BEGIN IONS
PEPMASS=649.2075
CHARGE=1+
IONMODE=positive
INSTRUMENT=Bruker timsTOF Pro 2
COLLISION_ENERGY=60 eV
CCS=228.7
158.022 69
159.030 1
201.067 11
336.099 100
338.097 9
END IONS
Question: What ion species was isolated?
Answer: [2M+Na]+
Question: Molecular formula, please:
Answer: C13H19N3O4S
Question: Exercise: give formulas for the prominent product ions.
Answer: 336.099 C13H19N3NaO4S+, 201.067 C6H14N2NaO2S+, 158.022 C7H5NNaO2+
Question: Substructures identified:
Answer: amide, sulfonamide, pyridine, piperidine
Question: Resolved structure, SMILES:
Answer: Cc1ccc(C(=O)NC2CCCN(S(C)(=O)=O)C2)c(=O)[nH]1
